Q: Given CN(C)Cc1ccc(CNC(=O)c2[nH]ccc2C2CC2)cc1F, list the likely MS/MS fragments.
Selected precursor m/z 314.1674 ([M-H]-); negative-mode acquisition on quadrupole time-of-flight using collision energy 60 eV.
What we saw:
ions = {77.0393: 3.4, 78.0355: 4.7, 104.0492: 3.2, 106.0663: 100.0, 134.0604: 5.5, 136.0566: 84.5, 147.0572: 2.9, 152.0869: 7.1}
